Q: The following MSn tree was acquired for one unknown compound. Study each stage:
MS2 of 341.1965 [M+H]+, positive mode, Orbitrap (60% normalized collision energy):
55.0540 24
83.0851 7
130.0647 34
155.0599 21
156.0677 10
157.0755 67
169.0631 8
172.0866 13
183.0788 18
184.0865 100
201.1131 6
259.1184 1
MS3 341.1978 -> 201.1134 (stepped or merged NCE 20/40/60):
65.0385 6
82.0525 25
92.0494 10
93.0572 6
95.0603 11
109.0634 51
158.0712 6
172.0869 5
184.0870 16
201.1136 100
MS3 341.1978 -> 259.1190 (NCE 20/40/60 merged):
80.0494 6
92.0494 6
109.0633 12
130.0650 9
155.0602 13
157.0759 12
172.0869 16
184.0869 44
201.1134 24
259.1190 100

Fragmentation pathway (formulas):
C19H25N4O2+ -(C8H12O2)-> C11H13N4+
C19H25N4O2+ -(C6H10)-> C13H15N4O2+
{"formula": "C19H24N4O2", "smiles": "O=C(COC1CCCCC1)N1CCc2[nH]cnc2C1c1cccnc1"}
